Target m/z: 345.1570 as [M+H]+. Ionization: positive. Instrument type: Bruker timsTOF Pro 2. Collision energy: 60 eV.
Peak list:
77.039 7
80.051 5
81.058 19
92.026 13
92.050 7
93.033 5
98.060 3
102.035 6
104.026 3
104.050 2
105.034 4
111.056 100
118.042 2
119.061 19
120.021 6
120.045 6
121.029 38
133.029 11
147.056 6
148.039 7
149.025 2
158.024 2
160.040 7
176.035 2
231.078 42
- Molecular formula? C17H20N4O4
- Best-matching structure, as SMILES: CCc1nc(COc2ccc(C(=O)NC3CCN(C)C3=O)cc2)no1
